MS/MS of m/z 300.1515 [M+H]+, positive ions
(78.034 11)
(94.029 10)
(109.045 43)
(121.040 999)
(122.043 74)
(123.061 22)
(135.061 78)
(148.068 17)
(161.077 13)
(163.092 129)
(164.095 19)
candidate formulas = C17H18FN3O (+2.8 ppm), C7H19F2N9S (-3.3 ppm), C11H20F3N3O3 (-4.9 ppm), C12H27ClNO3P (+8.4 ppm), C12H21N5O2S (+8.8 ppm); 24 CHNOPSFCl formulas within 10 ppm
formula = C17H18FN3O
smiles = c1ccc(C2CC(C)CN2C(=O)Nc2cccnc2)cc1F
instrument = Bruker timsTOF Pro 2
collision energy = 40 eV
ccs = 172.6
